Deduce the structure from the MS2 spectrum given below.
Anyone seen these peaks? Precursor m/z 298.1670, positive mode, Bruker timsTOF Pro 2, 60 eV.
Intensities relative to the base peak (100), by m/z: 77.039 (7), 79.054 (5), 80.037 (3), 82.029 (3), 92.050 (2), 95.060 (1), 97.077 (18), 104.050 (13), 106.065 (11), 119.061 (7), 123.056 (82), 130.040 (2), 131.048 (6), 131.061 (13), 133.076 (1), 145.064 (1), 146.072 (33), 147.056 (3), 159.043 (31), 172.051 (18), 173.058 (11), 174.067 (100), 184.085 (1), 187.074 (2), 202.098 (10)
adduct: [M+H-H2O]+
formula: C16H21N5O2
smiles: CCn1ccnc1C1OCCC1NC(=O)c1cc(C)nc(C)n1
